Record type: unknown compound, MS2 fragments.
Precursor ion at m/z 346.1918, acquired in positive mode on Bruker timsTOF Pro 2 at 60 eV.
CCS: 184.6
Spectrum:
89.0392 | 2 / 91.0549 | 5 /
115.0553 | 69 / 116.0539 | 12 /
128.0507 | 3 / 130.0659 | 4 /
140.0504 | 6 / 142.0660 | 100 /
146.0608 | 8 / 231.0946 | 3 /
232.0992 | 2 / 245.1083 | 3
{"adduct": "[M+H]+", "neutral_mass": "345.1841", "precursor_ion": "C22H24N3O+", "fragments": "146.0608 C9H8NO+, 142.0660 C10H8N+, 140.0504 C10H6N+", "formula": "C22H23N3O", "rdbe": "13", "groups": "amide, aniline nitrogen, benzene ring, pyridine, pyrrolidine", "smiles": "Cc1cccc(NCc2cnc3ccccc3c2)c1C(=O)N1CCCC1", "name": "3-methyl-2-(pyrrolidine-1-carbonyl)-N-[(quinolin-3-yl)methyl]aniline"}
